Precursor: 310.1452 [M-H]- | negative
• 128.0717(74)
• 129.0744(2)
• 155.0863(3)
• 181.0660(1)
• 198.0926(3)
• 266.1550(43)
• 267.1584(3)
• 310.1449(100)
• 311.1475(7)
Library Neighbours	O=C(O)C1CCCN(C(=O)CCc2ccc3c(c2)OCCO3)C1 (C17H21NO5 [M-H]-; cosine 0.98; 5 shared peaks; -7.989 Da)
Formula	C19H21NO3
Smiles	O=C(O)C1CCCN(C(=O)CCc2ccc3ccccc3c2)C1
Name	1-[3-(naphthalen-2-yl)propanoyl]piperidine-3-carboxylic acid
Instrument	Bruker timsTOF Pro 2
Collision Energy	20 eV
Ccs	188.7
